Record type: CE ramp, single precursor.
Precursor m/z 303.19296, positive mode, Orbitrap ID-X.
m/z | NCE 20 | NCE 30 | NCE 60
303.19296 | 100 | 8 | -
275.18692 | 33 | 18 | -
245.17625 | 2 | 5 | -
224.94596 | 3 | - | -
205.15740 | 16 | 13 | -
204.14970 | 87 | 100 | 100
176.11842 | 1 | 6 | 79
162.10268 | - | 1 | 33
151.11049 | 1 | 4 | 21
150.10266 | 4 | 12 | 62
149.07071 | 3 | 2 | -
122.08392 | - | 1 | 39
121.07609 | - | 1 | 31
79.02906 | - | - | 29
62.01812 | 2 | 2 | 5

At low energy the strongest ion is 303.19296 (C15H23N6O+), but at high energy 204.14970 (C12H18N3+) outgrows it.
{"adduct": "[M+H]+", "formula": "C15H22N6O", "smiles": "CC(C)c1nccc(N2CCCC(n3cc(CO)nn3)C2)n1"}
